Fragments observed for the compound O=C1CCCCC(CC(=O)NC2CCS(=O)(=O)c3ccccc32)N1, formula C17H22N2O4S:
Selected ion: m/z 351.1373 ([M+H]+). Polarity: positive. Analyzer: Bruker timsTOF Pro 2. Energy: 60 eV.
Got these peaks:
| m/z | rel. int. | ion |
|---|---|---|
| 67.055 | 28 | C5H7+ |
| 69.070 | 25 | C5H9+ |
| 79.056 | 12 | C6H7+ |
| 81.070 | 19 | C6H9+ |
| 84.081 | 55 | C5H10N+ |
| 91.054 | 39 | C7H7+ |
| 94.066 | 10 | C6H8N+ |
| 95.050 | 22 | C6H7O+ |
| 109.065 | 13 | C7H9O+ |
| 112.076 | 53 | C6H10NO+ |
| 115.055 | 70 | C9H7+ |
| 116.062 | 100 | C9H8+ |
| 117.070 | 36 | C9H9+ |
| 134.019 | 32 | C8H6S+ |
| 135.027 | 37 | C8H7S+ |
| 151.022 | 12 | C8H7OS+ |
CCS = 173.8
